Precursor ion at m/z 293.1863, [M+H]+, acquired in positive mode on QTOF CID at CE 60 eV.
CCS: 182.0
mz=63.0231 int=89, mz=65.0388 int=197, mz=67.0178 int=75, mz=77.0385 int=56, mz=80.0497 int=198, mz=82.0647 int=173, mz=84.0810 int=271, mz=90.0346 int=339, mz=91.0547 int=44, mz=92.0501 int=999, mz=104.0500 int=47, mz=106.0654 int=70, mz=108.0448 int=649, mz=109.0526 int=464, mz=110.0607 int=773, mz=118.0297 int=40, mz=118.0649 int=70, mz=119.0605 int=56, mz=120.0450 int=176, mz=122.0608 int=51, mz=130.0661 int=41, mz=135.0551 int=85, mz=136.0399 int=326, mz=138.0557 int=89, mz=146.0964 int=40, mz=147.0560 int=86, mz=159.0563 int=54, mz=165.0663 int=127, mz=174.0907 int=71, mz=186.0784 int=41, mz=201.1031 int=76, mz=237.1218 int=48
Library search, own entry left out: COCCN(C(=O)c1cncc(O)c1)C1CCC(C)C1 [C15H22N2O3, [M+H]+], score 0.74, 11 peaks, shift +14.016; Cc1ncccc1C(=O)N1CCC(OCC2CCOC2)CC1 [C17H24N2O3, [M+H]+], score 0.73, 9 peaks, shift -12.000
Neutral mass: 292.1787
Formula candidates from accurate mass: C16H24N2O3 (+1.1 ppm), C14H26F2N2S (+1.9 ppm), C16H27ClF2 (+7.1 ppm), C16H24F4 (-8.2 ppm), C14H23F3N2O (+9.5 ppm); 13 CHNOPSFCl formulas within 10 ppm
Identify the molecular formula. C16H24N2O3
Fragment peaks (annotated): 136.0399 C7H6NO2+, 110.0607 C6H8NO+, 109.0526 C6H7NO+, 108.0448 C6H6NO+, 92.0501 C6H6N+, 90.0346 C6H4N+, 84.0810 C5H10N+, 80.0497 C5H6N+
Is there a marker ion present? 84.0810 = tetrahydropyridinium (piperidine type)
Proposed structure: Cc1cc(C(=O)N2CCC(OC(C)(C)C)CC2)cc(O)n1
